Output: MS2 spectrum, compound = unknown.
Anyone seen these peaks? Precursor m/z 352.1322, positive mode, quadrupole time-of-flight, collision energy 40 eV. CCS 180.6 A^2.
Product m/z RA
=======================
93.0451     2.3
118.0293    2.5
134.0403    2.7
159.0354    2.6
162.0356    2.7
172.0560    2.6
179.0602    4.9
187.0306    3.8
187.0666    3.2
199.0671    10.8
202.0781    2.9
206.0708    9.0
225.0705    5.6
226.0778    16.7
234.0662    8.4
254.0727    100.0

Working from [M+H]+: M = 352.1322 - 1.0073 = 351.1249 Da.
Within 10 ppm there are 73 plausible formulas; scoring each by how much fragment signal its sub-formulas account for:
C11H22ClN7O2S +1.4 ppm, 97%
C17H14FN7O +1.5 ppm, 100%
C10H22N7O3PS +1.9 ppm, 98%
Most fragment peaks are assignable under C17H14FN7O, so it is kept (+1.5 ppm, RDBE 14).
Which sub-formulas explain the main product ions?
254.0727 C14H9FN3O+, loss of C3H6N4
234.0662 C14H8N3O+, loss of C3H7FN4
226.0778 C13H9FN3+, loss of C4H6N4O
206.0708 C13H8N3+, loss of C4H7FN4O
187.0306 C10H4FN2O+, loss of C7H11N5
Verdict: 1-(2-fluorophenyl)-5-(1H-pyrrol-1-yl)-N-[(1H-1,2,3-triazol-4-yl)methyl]-1H-pyrazole-4-carboxamide, formula C17H14FN7O, SMILES O=C(NCc1c[nH]nn1)c1cnn(-c2ccccc2F)c1-n1cccc1.
